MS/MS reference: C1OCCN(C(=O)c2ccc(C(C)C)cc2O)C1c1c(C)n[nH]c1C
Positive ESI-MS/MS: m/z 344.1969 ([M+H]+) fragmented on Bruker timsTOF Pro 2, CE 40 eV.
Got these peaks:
abundant (30-100%)	163.0760, 182.1294
less abundant (5-30%)	86.0601, 97.0763, 123.0921, 139.0870, 148.0523, 206.1181
low abundance (0-5%)	121.0763, 162.0914, 191.0944
